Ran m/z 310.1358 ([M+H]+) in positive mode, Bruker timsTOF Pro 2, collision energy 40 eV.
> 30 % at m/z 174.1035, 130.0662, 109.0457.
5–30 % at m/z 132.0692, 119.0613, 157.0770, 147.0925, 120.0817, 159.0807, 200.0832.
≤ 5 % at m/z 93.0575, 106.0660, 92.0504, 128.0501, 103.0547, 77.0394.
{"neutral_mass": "309.1277", "candidate_formulas": "C18H16FN3O (+2.5 ppm), C12H18F3N3O3 (-4.9 ppm), C13H16F5N3 (+6.7 ppm), C11H13F2N9 (+7.5 ppm); 32 CHNOPSFCl formulas within 10 ppm", "formula": "C18H16FN3O", "precursor_ion": "C18H17FN3O+", "fragments": "200.0832 C11H10N3O+, 109.0457 C7H6F+", "smiles": "Cc1cnn(-c2ccccc2)c1NC(=O)Cc1cccc(F)c1"}
